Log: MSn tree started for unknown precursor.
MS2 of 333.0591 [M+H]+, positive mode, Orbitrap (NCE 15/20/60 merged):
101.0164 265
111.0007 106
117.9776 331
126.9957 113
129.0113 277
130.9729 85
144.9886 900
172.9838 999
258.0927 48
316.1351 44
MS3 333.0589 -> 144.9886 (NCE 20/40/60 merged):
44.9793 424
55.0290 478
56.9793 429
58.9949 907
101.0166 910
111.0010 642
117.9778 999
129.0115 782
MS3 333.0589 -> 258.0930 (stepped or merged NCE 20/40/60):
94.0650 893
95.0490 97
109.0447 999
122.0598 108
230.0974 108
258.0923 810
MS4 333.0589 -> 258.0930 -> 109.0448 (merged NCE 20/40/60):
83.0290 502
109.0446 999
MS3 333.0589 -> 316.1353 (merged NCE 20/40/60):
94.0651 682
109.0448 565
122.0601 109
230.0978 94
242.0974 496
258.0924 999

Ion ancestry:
C13H13N6OS2+ -(C9H8N4O)-> C4H5N2S2+
Which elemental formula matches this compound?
C13H12N6OS2
Enter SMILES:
Cc1ccc(-n2nnnc2SCC(=O)Nc2nccs2)cc1
